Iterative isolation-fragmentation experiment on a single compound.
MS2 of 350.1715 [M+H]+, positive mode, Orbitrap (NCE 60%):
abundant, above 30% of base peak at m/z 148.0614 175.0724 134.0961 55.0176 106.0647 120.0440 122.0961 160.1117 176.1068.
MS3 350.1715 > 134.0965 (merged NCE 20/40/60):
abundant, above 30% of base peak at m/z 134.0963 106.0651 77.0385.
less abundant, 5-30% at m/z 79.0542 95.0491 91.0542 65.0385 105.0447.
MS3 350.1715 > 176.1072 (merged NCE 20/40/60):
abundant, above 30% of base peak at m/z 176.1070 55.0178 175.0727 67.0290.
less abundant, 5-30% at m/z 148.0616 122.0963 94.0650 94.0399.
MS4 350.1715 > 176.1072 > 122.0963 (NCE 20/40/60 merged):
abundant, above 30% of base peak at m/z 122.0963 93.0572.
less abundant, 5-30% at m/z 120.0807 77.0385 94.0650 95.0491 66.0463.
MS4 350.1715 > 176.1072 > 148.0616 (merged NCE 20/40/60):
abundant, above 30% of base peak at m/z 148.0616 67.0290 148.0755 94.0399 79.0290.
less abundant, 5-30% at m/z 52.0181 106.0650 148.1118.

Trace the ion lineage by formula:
C18H20N7O+ -(C9H8N6O)-> C9H12N+
C18H20N7O+ -(C7H6N6)-> C11H14NO+ -(C3H2O)-> C8H12N+
formula: C18H19N7O
smiles: N1(c2cc(-n3cncn3)ncn2)CC(C(=O)N(CC)c2ccccc2)C1
